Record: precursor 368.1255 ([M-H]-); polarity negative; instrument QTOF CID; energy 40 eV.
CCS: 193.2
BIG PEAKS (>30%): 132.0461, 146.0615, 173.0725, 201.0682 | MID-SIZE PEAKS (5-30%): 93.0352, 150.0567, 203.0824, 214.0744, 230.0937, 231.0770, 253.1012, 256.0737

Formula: C19H19N3O5
Rdbe: 12
Smiles: Cc1oc(CN(C)C(=O)c2cc(C3CC3)nc3onc(C)c23)cc1C(=O)O
